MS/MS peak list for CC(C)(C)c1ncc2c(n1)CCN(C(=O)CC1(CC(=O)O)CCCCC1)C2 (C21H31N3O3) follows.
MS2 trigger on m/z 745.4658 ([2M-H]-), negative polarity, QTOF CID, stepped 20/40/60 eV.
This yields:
• 328.239/11
• 354.219/9
• 372.230/100
CCS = 273.7
